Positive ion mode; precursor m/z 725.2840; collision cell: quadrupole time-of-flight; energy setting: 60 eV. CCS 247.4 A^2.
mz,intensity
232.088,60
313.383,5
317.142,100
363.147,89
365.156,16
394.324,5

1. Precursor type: [2M+H]+
2. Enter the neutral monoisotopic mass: 362.1390
3. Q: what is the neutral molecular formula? C17H19FN4O4
4. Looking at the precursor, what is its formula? C34H39F2N8O8+
5. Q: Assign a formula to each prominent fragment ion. 363.147 C17H20FN4O4+, 232.088 C12H11FN3O+
6. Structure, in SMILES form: C(=O)(c1nc(CCC)n(-c2ccccc2F)n1)N1CCOC(C(=O)O)C1
